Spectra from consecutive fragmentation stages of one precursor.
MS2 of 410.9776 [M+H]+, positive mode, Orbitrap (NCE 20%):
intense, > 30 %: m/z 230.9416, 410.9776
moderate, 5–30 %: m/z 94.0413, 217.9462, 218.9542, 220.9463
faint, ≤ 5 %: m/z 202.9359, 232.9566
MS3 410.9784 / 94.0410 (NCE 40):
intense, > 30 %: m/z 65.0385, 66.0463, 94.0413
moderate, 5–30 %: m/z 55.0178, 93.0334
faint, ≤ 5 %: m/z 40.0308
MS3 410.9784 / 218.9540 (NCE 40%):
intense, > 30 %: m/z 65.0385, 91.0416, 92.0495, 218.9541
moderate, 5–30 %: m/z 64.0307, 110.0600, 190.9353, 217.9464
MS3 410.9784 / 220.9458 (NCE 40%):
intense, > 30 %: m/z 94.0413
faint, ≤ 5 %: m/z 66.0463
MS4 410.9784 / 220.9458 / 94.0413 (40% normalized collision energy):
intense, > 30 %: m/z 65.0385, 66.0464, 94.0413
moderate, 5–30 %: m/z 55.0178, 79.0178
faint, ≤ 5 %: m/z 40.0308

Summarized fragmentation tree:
C14H12IN4OS+, minus C8H6N3OS gives C6H6IN+
1. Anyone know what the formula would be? C14H11IN4OS
2. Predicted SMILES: CC(=O)c1nnc(-c2cccs2)n1Nc1ccc(I)cc1
